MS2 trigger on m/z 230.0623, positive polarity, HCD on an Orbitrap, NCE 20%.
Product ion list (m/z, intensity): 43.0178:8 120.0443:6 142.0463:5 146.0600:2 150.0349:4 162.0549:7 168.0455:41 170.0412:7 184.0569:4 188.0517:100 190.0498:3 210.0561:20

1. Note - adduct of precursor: [M+H]+
2. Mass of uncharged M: 229.0550
3. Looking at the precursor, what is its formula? C10H10F2NO3+
4. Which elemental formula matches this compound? C10H9F2NO3
5. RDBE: 6
6. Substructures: carboxylic acid, amide, benzene ring
7. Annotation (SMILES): CC(=O)Nc1ccccc1C(F)(F)C(=O)O
